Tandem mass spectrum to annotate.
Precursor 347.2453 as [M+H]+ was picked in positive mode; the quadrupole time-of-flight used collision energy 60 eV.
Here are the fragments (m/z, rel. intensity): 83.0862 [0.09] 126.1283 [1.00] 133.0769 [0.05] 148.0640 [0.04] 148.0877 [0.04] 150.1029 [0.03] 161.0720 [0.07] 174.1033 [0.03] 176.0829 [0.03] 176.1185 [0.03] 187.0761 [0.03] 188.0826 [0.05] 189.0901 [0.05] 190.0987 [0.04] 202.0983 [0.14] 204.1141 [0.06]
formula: C19H30N4O2
smiles: Cc1nc(N2CCOCC2)ccc1NC(=O)C(C)N1C(C)CCC1C
